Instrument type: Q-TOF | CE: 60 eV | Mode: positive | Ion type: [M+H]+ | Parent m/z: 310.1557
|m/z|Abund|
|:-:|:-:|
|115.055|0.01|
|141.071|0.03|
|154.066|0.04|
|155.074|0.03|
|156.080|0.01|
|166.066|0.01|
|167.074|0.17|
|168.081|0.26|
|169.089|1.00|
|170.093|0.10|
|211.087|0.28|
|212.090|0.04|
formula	C18H19N3O2
groups	amide, lactam, benzene ring, pyridine
smiles	O=C1NCCCC1C(=O)NCc1ccc(-c2cccnc2)cc1
